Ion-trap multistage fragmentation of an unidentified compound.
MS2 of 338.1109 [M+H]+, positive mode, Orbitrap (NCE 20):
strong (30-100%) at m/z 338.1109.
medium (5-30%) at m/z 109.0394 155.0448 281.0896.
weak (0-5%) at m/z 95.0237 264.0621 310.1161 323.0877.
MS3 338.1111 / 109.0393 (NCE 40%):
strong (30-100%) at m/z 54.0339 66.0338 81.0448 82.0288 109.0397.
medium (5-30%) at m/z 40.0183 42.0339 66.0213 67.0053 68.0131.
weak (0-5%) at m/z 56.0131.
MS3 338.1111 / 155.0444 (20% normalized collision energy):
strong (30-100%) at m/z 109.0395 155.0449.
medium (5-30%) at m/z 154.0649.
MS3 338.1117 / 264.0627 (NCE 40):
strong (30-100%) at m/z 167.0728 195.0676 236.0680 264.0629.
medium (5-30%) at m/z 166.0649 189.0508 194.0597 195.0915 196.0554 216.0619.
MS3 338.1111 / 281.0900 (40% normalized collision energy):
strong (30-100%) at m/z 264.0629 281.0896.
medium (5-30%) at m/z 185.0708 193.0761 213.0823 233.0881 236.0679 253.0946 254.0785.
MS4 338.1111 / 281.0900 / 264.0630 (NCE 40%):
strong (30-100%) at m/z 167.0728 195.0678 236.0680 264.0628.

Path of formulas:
C16H15F3N3O2+, minus C11H10F3NO gives C5H5N2O+
C16H15F3N3O2+, minus C2H3NO gives C14H12F3N2O+, minus H3N gives C14H9F3NO+
1. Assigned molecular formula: C16H14F3N3O2
2. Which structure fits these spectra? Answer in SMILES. COc1nccc(C(=O)N2CCC(C(F)(F)F)c3ccccc32)n1
